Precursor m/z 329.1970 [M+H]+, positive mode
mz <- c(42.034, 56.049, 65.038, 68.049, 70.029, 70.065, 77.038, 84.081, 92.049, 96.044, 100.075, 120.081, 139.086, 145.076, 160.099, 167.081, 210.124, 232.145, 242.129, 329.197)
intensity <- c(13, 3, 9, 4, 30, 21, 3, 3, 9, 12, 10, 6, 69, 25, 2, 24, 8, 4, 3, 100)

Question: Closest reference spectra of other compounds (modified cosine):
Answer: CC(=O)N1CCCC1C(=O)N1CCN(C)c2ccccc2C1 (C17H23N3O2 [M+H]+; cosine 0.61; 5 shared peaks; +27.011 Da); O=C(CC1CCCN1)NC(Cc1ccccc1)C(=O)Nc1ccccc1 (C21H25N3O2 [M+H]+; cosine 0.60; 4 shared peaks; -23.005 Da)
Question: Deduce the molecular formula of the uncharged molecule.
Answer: C18H24N4O2
Question: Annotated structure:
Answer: C1CCN2C(=O)N(CCN3CCN(c4ccccc4)CC3)C(=O)C12
Question: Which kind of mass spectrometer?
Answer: Orbitrap ID-X, MSn scans merged into one pseudo-MS2
Question: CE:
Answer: merged NCE 20/40/45/60
